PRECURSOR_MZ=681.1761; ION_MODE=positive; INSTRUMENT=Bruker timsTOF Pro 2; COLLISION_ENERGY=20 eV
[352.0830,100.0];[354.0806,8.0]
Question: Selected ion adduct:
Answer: [2M+Na]+
Question: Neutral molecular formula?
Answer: C17H16ClN3O2
Question: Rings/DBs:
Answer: 11
